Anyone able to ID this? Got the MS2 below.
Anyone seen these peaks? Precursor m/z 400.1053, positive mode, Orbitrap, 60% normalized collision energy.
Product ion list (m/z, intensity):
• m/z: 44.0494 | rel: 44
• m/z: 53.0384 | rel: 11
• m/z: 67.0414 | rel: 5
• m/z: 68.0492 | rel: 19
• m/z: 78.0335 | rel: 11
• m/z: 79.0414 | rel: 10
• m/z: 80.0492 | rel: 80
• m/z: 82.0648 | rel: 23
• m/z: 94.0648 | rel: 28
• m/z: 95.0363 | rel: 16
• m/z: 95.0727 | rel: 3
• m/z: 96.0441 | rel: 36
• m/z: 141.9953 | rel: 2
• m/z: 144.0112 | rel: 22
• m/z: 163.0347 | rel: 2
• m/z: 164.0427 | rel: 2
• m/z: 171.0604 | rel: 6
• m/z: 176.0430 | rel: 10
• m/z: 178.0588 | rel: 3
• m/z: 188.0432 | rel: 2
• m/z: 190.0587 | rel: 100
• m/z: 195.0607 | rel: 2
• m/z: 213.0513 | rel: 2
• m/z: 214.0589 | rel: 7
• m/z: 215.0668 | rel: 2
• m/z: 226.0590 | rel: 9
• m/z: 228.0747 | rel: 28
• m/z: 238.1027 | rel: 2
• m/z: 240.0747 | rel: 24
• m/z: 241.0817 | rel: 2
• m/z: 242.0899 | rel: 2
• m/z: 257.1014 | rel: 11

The [M+H]+ assignment implies a neutral mass of 400.1053 - 1.0073 = 399.0980 Da.
formula_candidates=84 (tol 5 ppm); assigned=C16H16F3N5O2S; error=+0.9 ppm; rdbe=10
Fragments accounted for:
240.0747 C11H9F3N3+, loss of C5H8N2O2S
228.0747 C10H9F3N3+, loss of C6H8N2O2S
190.0587 C7H7F3N3+, loss of C9H10N2O2S
144.0112 C5H6NO2S+, loss of C11H11F3N4
94.0648 C6H8N+, loss of C10H9F3N4O2S
82.0648 C5H8N+, loss of C11H9F3N4O2S
80.0492 C5H6N+, loss of C11H11F3N4O2S
68.0492 C4H6N+, loss of C12H11F3N4O2S
44.0494 C2H6N+, loss of C14H11F3N4O2S
Assign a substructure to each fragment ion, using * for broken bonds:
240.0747 *CC1CN(c2nccc(C(F)(F)F)n2)CC1C*
190.0587 *CN(C*)c1nccc(C(F)(F)F)n1
144.0112 *S(=O)(=O)c1cccnc1
80.0492 *c1cccnc1
Hence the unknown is O=S(=O)(c1cccnc1)N1CC2CN(c3nccc(C(F)(F)F)n3)CC2C1, corresponding to C16H16F3N5O2S.
